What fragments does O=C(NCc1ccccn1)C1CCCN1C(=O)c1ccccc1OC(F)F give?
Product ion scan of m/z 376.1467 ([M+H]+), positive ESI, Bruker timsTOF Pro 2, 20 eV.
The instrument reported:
Product m/z,I(rel)
376.1473,845
358.1374,108
308.1401,55
268.0788,382
240.0836,999
171.0258,260
